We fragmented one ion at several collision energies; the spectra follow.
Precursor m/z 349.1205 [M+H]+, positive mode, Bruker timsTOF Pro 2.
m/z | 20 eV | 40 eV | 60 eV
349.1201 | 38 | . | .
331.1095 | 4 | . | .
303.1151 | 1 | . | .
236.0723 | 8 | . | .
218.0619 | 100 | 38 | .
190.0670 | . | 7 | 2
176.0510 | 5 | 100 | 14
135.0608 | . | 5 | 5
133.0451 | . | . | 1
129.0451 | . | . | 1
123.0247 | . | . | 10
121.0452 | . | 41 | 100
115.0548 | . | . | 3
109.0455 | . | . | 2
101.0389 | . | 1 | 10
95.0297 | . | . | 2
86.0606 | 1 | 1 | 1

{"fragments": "218.0619 C12H9FNO2+, 176.0510 C10H7FNO+", "formula": "C17H17FN2O5", "smiles": "O=C(O)C1COCCN1C(=O)CCc1ncc(-c2ccc(F)cc2)o1", "name": "4-{3-[5-(4-fluorophenyl)-1,3-oxazol-2-yl]propanoyl}morpholine-3-carboxylic acid"}
